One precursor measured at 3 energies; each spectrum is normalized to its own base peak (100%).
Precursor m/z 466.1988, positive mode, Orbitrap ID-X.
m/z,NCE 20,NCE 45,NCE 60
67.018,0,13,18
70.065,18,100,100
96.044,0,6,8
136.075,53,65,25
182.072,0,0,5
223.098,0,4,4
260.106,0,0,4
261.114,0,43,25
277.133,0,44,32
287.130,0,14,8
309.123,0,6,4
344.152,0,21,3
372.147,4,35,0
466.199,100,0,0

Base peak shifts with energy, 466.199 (C26H24N7O2+) first, then 70.065 (C4H8N+) at the top of the ramp.
{"adduct": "[M+H]+", "fragments": "372.147 C21H18N5O2+; 344.152 C20H18N5O+; 261.114 C16H13N4+; 136.075 C8H10NO+; 70.065 C4H8N+; 67.018 C4H3O+", "formula": "C26H23N7O2", "name": "Acalabrutinib", "smiles": "CC#CC(=O)N1CCCC1c1nc(-c2ccc(C(=O)Nc3ccccn3)cc2)c2c(N)nccn12"}
